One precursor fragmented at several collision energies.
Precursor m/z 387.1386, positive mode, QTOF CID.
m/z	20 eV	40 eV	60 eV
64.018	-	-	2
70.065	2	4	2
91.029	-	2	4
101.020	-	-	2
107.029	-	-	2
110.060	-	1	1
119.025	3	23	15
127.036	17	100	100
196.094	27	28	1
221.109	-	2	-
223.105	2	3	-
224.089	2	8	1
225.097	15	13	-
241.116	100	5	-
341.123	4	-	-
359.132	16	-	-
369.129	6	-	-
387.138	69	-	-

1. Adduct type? [M+H]+
2. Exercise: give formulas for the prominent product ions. 241.116 C12H15F2N2O+, 196.094 C11H12F2N+
3. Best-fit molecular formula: C18H16F2N6O2
4. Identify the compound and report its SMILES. O=C(NC1CCCN(Cc2ccc(F)cc2F)C1=O)c1ccc2[nH]nnc2n1
5. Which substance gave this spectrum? N-{1-[(2,4-difluorophenyl)methyl]-2-oxopiperidin-3-yl}-1H-[1,2,3]triazolo[4,5-b]pyridine-5-carboxamide
